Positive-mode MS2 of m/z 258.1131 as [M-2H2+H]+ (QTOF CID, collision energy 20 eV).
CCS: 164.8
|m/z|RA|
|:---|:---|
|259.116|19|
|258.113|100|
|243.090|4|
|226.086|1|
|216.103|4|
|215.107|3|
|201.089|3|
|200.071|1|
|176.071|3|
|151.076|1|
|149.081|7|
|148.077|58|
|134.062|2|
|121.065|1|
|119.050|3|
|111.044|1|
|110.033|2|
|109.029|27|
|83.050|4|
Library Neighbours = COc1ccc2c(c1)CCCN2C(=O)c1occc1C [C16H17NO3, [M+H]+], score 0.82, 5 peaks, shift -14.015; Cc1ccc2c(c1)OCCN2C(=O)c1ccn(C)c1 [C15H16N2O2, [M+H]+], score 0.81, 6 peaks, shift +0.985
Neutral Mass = 261.1365
Candidate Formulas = C15H19NO3 (+2.4 ppm), C10H19F4NO2 (+7.4 ppm), C8H16FN7O2 (+8.3 ppm); 9 CHNOPSFCl formulas within 10 ppm
Formula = C15H19NO3
Groups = carboxylic acid, amide, benzene ring
Smiles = Cc1ccccc1C1(C(=O)NCCCC(=O)O)CC1
